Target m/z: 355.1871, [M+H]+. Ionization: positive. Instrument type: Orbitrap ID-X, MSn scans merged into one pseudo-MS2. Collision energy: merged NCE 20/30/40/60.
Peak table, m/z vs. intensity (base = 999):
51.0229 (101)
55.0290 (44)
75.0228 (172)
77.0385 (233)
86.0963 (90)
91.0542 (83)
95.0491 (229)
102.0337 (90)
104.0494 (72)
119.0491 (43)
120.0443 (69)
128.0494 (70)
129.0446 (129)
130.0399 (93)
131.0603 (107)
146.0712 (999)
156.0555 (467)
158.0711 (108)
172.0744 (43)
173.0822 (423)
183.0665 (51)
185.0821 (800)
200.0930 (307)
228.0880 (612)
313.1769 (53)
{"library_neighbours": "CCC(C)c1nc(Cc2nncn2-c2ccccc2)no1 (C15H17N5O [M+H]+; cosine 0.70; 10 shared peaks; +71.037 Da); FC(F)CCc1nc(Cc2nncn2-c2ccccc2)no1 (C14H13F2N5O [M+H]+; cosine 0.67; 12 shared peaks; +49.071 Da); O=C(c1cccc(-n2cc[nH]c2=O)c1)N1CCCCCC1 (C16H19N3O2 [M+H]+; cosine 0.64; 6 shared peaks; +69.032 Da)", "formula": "C18H22N6O2", "rdbe": "11", "smiles": "CC(=O)NC(CC(C)C)c1nc(Cc2nncn2-c2ccccc2)no1"}
